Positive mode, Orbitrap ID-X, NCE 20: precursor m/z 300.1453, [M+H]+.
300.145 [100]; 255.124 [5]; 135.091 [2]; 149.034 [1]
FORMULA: C15H17N5O2
PRECURSOR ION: C15H18N5O2+
FRAGMENTS: 255.124 C14H15N4O+
SMILES: NC(=O)c1ccc(C(=O)N2CCCC(c3ncc[nH]3)C2)cn1
